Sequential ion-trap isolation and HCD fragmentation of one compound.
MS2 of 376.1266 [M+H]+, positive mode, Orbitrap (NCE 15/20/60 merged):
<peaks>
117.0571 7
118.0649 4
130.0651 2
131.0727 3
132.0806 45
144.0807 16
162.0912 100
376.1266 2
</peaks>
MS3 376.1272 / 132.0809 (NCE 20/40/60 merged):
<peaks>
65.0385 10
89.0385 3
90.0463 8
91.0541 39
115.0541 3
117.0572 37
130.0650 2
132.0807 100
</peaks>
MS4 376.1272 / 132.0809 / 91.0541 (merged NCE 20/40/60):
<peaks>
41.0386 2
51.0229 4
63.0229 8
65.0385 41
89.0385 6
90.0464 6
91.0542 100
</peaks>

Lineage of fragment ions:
C19H17F3N3O2+, minus C10H7F3N2O2 gives C9H10N+, minus C2H3N gives C7H7+
Which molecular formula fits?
C19H16F3N3O2
Report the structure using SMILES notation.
C1(CO)CN(Cc2nc(-c3cccc(C(F)(F)F)c3)no2)c2ccccc21
